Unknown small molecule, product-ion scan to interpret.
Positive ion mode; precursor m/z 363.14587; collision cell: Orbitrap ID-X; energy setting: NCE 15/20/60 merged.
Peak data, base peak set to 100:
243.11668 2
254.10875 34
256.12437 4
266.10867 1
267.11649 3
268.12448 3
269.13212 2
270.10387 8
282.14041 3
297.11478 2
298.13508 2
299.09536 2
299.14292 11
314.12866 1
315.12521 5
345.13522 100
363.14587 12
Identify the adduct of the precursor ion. [M+H]+. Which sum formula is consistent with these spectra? C17H19FN4O4. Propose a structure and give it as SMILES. CC(C)(O)c1ncc(-c2cc([N+](=O)[O-])c(N)c(C3CCCO3)c2F)cn1.
